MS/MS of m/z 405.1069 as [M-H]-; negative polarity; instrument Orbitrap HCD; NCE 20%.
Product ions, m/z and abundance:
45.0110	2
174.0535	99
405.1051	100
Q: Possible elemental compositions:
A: C20H17F3N2O4 (+0.3 ppm), C10H15F5N8O4 (+1.3 ppm), C17H25Cl2FN4S (-4.7 ppm); 104 CHNOPSFCl formulas within 5 ppm
Q: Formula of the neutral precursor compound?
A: C20H17F3N2O4
Q: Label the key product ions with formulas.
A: 174.0535 C8H7F3N-
Q: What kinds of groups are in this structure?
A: amide, methoxy, benzene ring, pyridine, trifluoromethyl
Q: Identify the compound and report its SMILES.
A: COc1cccc2c1c(O)c(C(=O)N(C)c1ccc(C(F)(F)F)cc1)c(=O)n2C
Q: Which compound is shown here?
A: Tasquinimod
